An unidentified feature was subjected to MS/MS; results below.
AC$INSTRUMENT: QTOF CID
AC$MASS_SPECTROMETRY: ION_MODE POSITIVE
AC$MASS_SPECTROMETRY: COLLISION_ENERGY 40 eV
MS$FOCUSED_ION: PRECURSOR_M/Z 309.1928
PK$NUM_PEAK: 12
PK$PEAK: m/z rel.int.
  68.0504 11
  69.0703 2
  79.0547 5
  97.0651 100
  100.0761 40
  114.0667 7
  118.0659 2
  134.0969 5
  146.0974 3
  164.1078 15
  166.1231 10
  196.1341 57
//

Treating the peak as [M+H]+ leaves a neutral of 309.1928 - 1.0073 = 308.1855 Da.
The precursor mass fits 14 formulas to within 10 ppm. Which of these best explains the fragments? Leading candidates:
C12H25FN4O4 -1.5 ppm, 92%
C15H24N4O3 +2.2 ppm, 100%
C9H25N8O2P +5.6 ppm, 97%
Candidate C15H24N4O3 preferred (+2.2 ppm, RDBE 6); candidates such as C9H25N8O2P achieve the same coverage only with more heteroatom kinds.
Assigned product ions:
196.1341 C11H18NO2+, loss of C4H7N3O
166.1231 C10H16NO+, loss of C5H9N3O2
164.1078 C10H14NO+, loss of C5H11N3O2
114.0667 C4H8N3O+, loss of C11H17NO2
100.0761 C5H10NO+, loss of C10H15N3O2
97.0651 C6H9O+, loss of C9H16N4O2
68.0504 C4H6N+, loss of C11H19N3O3
Substructures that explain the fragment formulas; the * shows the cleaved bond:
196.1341 *C1CC(OC)CN1CC1=CCCOC1
166.1231 *C1CC(*)N(CC2=CCCOC2)C1
164.1078 *C1CC(*)N(CC2=CCCOC2)C1
114.0667 *c1n[nH]c(=O)n1CC
Formula C15H24N4O3 - structure C(C1=CCCOC1)N1CC(OC)CC1c1n[nH]c(=O)n1CC.
